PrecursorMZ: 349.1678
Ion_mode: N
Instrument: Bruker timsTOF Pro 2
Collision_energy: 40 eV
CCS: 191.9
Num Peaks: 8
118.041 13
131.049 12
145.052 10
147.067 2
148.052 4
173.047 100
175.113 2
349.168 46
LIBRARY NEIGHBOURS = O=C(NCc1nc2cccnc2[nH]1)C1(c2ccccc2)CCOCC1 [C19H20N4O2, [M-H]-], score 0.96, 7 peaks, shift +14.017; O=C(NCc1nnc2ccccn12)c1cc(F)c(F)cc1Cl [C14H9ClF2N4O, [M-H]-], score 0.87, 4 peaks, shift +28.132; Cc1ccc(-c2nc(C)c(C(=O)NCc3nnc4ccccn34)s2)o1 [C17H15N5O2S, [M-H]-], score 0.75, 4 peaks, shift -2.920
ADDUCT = [M-H]-
FORMULA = C20H22N4O2
FRAGMENTS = 173.047 C8H5N4O-; 131.049 C9H7O-; 118.041 C6H4N3-
RDBE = 12
SMILES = C(=O)(NCc1nc2cccnc2[nH]1)C1(c2ccc(C)cc2)CCOCC1
